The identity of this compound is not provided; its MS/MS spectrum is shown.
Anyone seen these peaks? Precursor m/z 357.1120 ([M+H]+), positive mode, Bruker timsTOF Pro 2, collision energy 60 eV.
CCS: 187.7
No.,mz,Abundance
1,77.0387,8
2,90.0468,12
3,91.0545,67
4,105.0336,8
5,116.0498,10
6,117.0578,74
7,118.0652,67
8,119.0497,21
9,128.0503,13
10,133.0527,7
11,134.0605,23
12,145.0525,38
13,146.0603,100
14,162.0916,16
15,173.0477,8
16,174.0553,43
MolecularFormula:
C18H17ClN4O2
Please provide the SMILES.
c1cc(-n2nnc(C(=O)Nc3ccccc3Cl)c2C)ccc1OCC
